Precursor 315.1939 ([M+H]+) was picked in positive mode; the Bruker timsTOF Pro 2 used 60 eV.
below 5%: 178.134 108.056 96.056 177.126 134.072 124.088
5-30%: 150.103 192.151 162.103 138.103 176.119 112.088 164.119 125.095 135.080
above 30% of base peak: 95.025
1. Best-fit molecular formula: C16H22N6O
2. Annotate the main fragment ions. 192.151 C11H18N3+, 150.103 C8H12N3+, 95.025 C4H3N2O+
3. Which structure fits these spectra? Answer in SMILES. CC(C)c1n[nH]c(C2CN(C(=O)c3cnc[nH]3)CC2C2CC2)n1
4. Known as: 5-[(3R,4R)-4-cyclopropyl-1-(1H-imidazole-5-carbonyl)pyrrolidin-3-yl]-3-(propan-2-yl)-1H-1,2,4-triazole
